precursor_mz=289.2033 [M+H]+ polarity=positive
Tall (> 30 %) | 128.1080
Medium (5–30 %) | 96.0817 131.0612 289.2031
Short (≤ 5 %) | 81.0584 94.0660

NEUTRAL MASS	288.1950
CANDIDATE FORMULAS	C14H29N2O2P (-2.2 ppm), C15H29ClN2O (-2.8 ppm), C16H24N4O (+3.5 ppm), C16H32S2 (+5.1 ppm), C9H21FN10 (+8.9 ppm); 9 CHNOPSFCl formulas within 10 ppm
FORMULA	C16H24N4O
FRAGMENTS	131.0612 C8H7N2+, 128.1080 C7H14NO+, 96.0817 C6H10N+
SMILES	COC1CC(CN(C)Cc2ccc3cn[nH]c3c2)N(C)C1
INSTRUMENT	Bruker timsTOF Pro 2
COLLISION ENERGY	stepped 20/40/60 eV
CCS	166.1
